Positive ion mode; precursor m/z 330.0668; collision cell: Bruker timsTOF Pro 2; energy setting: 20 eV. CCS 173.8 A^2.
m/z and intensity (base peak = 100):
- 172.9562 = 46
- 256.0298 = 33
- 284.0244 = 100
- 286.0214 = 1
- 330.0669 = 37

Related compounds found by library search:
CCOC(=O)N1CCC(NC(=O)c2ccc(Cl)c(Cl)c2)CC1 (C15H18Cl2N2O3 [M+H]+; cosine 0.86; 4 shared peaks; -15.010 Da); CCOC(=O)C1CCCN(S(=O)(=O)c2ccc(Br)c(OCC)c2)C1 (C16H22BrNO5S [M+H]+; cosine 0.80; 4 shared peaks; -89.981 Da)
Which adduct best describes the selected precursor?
[M+H]+
Possible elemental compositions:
C10H14ClF2N3O5 (+1.6 ppm), C15H17Cl2NO3 (+3.0 ppm), C9H18Cl2N5O2P (+6.1 ppm); 82 CHNOPSFCl formulas within 10 ppm
Candidate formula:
C15H17Cl2NO3
Which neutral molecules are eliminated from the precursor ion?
C2H6O (ethanol) to 284.0244
Contained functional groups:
ester; amide; benzene ring; piperidine; aryl chloride
SMILES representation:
CCOC(=O)C1CCCN(C(=O)c2cc(Cl)cc(Cl)c2)C1
